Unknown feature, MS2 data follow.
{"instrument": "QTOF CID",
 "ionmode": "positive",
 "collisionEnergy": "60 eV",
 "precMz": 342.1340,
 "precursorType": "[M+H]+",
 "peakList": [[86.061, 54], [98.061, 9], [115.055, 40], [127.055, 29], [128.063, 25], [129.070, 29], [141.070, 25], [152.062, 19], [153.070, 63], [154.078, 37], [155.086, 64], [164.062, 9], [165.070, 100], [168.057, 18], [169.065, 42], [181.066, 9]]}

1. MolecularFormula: C19H19NO5
2. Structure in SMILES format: O=C(O)C1CN(C(=O)COc2ccccc2-c2ccccc2)CCO1
